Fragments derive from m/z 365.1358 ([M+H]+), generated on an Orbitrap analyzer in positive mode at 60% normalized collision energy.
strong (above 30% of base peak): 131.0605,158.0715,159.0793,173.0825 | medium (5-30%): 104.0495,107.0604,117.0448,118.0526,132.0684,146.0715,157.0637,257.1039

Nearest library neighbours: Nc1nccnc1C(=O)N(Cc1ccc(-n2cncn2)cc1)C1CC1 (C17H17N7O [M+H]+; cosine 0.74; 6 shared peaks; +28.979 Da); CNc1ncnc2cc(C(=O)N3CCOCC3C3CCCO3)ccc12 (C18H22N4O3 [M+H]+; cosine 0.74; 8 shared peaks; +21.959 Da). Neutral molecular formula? C18H16N6O3. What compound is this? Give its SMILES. O=C(CCc1nc(-c2ccco2)no1)NCc1ccnc(-n2ccnc2)c1.
